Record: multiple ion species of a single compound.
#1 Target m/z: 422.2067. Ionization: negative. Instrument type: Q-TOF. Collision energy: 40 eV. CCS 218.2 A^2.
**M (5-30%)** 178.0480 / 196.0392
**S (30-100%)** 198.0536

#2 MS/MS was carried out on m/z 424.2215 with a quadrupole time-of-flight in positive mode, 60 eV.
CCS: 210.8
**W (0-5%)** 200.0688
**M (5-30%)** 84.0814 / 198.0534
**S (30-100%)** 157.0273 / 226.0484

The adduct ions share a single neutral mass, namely 423.2140 from 422.2067 as [M-H]-, 423.2142 from 424.2215 as [M+H]+.
Elemental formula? C22H28F3N3O2. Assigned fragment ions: from the [M-H]- precursor, 198.0536 C10H7F3N-. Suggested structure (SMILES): CCC(CC)C(=O)N1CCC(NC(=O)c2cc3cc(C(F)(F)F)ccc3n2C)CC1. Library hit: N-[1-(2-ethylbutanoyl)piperidin-4-yl]-1-methyl-5-(trifluoromethyl)-1H-indole-2-carboxamide.
